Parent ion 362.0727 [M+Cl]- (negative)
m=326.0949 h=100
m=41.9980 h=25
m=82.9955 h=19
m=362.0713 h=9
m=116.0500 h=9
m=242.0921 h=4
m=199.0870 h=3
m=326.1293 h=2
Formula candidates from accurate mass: C17H17N3O2S (-2.6 ppm), C8H19FN7O2PS (-2.9 ppm), C12H20F2NO5P (-4.3 ppm); 33 CHNOPSFCl formulas within 5 ppm. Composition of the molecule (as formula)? C17H17N3O2S. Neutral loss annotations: ClH (hydrogen chloride) to 326.0949. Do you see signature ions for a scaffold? 41.9980 = cyanate. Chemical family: Indolecarboxylic acids and derivatives. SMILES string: O=C(NCCCNC(=O)c1cccs1)c1cc2ccccc2[nH]1. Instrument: Orbitrap ID-X. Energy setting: merged NCE 15/20/60.
